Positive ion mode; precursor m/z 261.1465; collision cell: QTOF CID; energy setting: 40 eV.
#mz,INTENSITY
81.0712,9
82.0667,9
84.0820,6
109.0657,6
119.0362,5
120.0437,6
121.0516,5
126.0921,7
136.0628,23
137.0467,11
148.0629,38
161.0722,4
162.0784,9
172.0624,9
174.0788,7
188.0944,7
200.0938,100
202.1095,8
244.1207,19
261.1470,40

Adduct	[M+H]+
Precursor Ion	C12H17N6O+
Fragments	244.1207 C12H14N5O+, 200.0938 C10H10N5+, 148.0629 C6H6N5+, 136.0628 C5H6N5+, 81.0712 C6H9+
Formula	C12H16N6O
Rdbe	8
Smiles	NC(=O)CC1CCN(c2ncnc3[nH]ncc23)CC1
